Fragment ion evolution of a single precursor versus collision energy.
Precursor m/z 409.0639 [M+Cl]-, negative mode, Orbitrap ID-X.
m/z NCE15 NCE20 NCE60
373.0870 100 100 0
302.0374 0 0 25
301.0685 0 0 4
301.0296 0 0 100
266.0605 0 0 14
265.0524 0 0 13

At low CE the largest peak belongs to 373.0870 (C18H15ClFN4O2-); by high CE, 301.0296 (C14H7ClFN4O-) is largest.
Peak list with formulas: 373.0870 C18H15ClFN4O2-, 301.0296 C14H7ClFN4O-
Top-ranked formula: C18H16ClFN4O2
Any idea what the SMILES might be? Nc1cc2c(Nc3ccc(F)c(Cl)c3)ncnc2cc1OC1CCOC1
